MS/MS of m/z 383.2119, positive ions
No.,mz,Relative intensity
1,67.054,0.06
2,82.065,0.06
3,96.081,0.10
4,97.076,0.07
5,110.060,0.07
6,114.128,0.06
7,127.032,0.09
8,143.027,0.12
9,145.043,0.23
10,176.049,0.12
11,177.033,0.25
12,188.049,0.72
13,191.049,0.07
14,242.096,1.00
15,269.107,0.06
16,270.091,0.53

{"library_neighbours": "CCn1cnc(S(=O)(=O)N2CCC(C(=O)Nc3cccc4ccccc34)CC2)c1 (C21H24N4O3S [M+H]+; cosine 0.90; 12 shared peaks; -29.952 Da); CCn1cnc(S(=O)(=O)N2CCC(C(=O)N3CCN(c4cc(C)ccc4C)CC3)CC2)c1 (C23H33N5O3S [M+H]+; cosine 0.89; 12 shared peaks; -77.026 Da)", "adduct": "[M+H]+", "neutral_mass": "382.2039", "candidate_formulas": "C15H31FN4O4S (-1.0 ppm), C18H30N4O3S (+2.0 ppm), C23H27FN2O2 (-2.7 ppm); 31 CHNOPSFCl formulas within 5 ppm", "formula": "C18H30N4O3S", "precursor_ion": "C18H31N4O3S+", "rdbe": "6", "groups": "amide, sulfonamide, piperidine, imidazole", "smiles": "C(=O)(NC1CCCCCC1)C1CCN(S(=O)(=O)c2cn(CC)cn2)CC1", "name": "N-cycloheptyl-1-[(1-ethyl-1H-imidazol-4-yl)sulfonyl]piperidine-4-carboxamide", "instrument": "Orbitrap ID-X", "collision_energy": "NCE 45"}
